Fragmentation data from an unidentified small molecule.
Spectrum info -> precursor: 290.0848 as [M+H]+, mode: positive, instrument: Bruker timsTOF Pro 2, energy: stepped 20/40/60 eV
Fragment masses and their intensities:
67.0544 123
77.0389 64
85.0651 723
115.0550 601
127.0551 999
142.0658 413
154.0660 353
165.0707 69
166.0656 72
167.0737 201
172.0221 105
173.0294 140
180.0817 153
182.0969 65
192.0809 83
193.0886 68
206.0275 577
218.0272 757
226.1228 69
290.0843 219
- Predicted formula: C15H15NO3S
- How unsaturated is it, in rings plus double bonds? 9
- Please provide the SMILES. O=S1(=O)c2cccc3cccc(c23)N1CC1CCCO1
